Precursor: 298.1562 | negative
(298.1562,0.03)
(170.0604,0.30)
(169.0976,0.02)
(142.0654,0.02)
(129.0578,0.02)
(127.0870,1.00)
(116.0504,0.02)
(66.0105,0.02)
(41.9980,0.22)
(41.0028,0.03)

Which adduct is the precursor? [M-H]-
Elemental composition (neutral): C17H21N3O2
Annotated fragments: 170.0604 C11H8NO-; 127.0870 C6H11N2O-; 41.9980 CNO-
Enter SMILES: NC(=O)C1CCCCN1C(=O)CCc1ccc2[nH]ccc2c1
Instrument: Orbitrap ID-X
Which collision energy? NCE 45
